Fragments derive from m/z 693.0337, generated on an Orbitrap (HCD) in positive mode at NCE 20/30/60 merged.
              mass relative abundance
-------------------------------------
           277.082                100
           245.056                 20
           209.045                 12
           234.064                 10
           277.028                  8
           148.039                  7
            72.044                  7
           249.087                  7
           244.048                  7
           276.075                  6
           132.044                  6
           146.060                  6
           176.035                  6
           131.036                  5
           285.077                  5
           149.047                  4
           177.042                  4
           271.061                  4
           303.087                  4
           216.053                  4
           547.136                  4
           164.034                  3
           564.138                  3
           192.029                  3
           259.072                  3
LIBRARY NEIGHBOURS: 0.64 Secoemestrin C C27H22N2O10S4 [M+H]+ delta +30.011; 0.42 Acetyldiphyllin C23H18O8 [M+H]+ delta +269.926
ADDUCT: [M+H]+
FORMULA: C28H24N2O11S4
FRAGMENTS: 547.136 C28H23N2O10+; 277.028 C12H9N2O4S+; 249.087 C12H13N2O4+; 245.056 C12H9N2O4+; 72.044 C3H6NO+
CLASS: Benzenoids > Benzene and substituted derivatives > Diphenylethers
SMILES: COc1ccc(C(=O)OC2C=COC=C3C2N2C(=O)C4(OC)SSSSC2(C(=O)N4C)C3O)cc1Oc1cc(C=O)ccc1O
